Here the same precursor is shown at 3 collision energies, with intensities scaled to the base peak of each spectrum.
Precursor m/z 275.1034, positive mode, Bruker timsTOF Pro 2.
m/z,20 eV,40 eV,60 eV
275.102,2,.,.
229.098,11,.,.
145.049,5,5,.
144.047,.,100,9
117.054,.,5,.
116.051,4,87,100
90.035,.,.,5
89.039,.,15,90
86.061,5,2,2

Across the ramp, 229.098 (C13H13N2O2+) is the base peak at the low end and 116.051 (C8H6N+) at the high end.
Which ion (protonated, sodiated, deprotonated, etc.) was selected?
[M+H]+
Identify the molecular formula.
C14H14N2O4
SMILES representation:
N#CCc1cccc(C(=O)N2CCOCC2C(=O)O)c1
